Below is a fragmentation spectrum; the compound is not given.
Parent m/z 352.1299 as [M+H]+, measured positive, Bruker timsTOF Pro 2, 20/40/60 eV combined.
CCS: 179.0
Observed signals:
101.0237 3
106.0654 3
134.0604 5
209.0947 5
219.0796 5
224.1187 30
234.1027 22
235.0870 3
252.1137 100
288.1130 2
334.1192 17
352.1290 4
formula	C19H17N3O4
smiles	Cc1ccc(-c2nc3ccccc3nc2O)c(NC(=O)CCC(=O)O)c1
